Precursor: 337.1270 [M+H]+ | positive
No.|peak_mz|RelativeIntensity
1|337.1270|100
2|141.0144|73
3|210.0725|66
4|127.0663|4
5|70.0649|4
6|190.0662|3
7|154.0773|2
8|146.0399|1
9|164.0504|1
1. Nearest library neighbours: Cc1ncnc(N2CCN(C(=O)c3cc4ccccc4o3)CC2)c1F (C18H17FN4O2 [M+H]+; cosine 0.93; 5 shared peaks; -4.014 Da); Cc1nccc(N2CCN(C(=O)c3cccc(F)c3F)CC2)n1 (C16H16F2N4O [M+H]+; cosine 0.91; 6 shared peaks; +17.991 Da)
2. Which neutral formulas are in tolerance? C16H15F3N4O (-0.2 ppm), C14H12N10O (+0.5 ppm), C12H17N8O2P (-4.4 ppm); 36 CHNOPSFCl formulas within 5 ppm
3. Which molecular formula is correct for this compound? C16H15F3N4O
4. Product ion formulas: 210.0725 C11H10F2NO+, 190.0662 C11H9FNO+, 141.0144 C7H3F2O+, 70.0649 C4H8N+
5. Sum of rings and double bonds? 10
6. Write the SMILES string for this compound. Cc1ncnc(N2CCN(C(=O)c3c(F)cccc3F)CC2)c1F
7. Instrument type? Orbitrap ID-X
8. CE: merged NCE 20/45/60
